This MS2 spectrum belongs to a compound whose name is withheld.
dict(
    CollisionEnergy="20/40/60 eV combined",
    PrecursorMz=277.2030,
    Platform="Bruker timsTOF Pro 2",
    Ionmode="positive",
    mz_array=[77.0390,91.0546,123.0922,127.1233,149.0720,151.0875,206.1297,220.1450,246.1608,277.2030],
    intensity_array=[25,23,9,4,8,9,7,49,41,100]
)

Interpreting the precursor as [M+H]+ gives M = 277.2030 - 1.0073, i.e. 276.1957 Da.
8 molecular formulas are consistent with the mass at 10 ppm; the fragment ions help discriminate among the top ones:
C12H25FN4O2 -1.6 ppm, 26%
C15H24N4O +2.6 ppm, 100%
C13H29N2O2P -3.4 ppm, 2%
C8H21FN10 +8.2 ppm, 59%
Assigning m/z 151.0875 as C8H11N2O+ works for C15H24N4O; the same peak has no subformula in C8H21FN10.
Top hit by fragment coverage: C15H24N4O [+2.6 ppm, RDBE 6]
Which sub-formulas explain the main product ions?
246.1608 C14H20N3O+, loss of methylamine (CH5N)
220.1450 C12H18N3O+, loss of C3H7N
206.1297 C11H16N3O+, loss of C4H9N
151.0875 C8H11N2O+, loss of C7H14N2
149.0720 C8H9N2O+, loss of C7H16N2
127.1233 C7H15N2+, loss of C8H10N2O
123.0922 C7H11N2+, loss of C8H14N2O
Fragment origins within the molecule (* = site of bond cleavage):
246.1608 *C(C)CN(CC(*)C)C(=O)c1cc(CC)nnc1C
151.0875 *C(=O)c1cc(CC)nnc1C
149.0720 *C(=O)c1cc(CC)nnc1C
127.1233 *N1CC(C)N(C)C(C)C1
Spectrum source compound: CCc1cc(C(=O)N2CC(C)N(C)C(C)C2)c(C)nn1, C15H24N4O.
